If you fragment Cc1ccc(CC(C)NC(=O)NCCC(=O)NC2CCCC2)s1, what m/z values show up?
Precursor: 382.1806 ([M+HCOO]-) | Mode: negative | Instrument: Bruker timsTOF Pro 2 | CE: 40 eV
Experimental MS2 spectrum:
111.0259 60 C6H7S-
126.0920 553 C7H12NO-
138.0934 999 C8H12NO-
155.1191 815 C8H15N2O-
